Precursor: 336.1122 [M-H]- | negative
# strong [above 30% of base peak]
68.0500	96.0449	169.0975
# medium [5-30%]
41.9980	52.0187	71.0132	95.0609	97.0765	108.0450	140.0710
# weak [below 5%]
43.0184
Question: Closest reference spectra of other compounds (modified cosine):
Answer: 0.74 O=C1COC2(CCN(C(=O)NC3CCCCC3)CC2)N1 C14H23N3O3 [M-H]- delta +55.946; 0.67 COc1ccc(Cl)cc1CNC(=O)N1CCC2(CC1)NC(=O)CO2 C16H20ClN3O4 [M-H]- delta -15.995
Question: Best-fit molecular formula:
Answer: C16H20ClN3O3
Question: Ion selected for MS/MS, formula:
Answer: C16H19ClN3O3-
Question: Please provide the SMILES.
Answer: CC1OC2(CCN(C(=O)NCc3ccccc3Cl)CC2)NC1=O
Question: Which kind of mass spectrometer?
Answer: Orbitrap ID-X
Question: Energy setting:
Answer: 60% (normalized)
